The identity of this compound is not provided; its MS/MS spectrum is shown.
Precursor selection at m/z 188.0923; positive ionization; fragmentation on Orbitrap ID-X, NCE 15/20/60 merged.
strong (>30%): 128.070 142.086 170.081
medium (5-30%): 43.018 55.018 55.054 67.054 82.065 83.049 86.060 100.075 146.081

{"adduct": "[M+H]+", "neutral_losses": "H2O (water) to 170.081, CH2O2 (formic acid (or H2O + CO)) to 142.086, C2H4O2 (acetic acid) to 128.070", "formula": "C8H13NO4", "name": "Alaremycin 2", "smiles": "CC(=O)NC(C)C(=O)CCC(=O)O"}
